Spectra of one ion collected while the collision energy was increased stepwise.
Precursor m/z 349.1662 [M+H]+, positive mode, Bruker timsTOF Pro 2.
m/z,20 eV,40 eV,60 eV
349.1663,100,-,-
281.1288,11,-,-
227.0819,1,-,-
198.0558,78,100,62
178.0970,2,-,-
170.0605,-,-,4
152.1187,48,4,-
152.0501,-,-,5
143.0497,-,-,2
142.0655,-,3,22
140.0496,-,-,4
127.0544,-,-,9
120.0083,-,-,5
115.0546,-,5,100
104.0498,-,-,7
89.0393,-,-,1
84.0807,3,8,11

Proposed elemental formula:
C20H20N4O2
Proposed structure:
O=C(c1ccc(-c2ccccc2)[nH]c1=O)N1CCCC(n2cccn2)C1
